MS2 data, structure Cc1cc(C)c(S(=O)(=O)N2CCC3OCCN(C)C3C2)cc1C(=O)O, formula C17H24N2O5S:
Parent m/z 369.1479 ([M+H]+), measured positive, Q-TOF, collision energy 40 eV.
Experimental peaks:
tall | 113.084 [C6H11NO+],126.092 [C7H12NO+]
medium | 98.060 [C5H8NO+],155.118 [C8H15N2O+],369.148 [C17H25N2O5S+],112.076 [C6H10NO+],149.060 [C9H9O2+],88.076 [C4H10NO+]
Ion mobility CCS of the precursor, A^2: 187.2
